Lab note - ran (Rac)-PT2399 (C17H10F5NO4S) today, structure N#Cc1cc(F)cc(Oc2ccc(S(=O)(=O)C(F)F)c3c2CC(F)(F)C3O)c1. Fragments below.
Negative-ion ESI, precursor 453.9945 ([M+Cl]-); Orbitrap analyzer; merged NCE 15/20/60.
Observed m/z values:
abundant (above 30% of base peak): [136.0201 / 348.0131 / 398.0099 / 453.9926]
less abundant (5-30%): [163.0197 / 244.0396 / 368.0194 / 418.0161]
low abundance (below 5%): [236.0508 / 264.0456 / 282.0364 / 284.0518]
